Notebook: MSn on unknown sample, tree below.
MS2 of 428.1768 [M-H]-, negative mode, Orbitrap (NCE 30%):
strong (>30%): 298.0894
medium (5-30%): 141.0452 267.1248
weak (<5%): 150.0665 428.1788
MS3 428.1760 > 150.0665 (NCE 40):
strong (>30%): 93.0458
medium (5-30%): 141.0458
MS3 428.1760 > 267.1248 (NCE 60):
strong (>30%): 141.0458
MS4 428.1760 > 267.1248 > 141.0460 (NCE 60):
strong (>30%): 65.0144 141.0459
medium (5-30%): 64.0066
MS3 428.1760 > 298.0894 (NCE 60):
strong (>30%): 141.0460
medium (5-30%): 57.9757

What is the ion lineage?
C21H26N5O3S- -(C14H18N2O2S)-> C7H8N3O-
C21H26N5O3S- -(C6H11NO2S)-> C15H15N4O-
1. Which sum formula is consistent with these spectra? C21H27N5O3S
2. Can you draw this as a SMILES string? COCCCNC(=O)CSc1nnc(-c2c[nH]c3ccccc23)n1CC1CCCO1
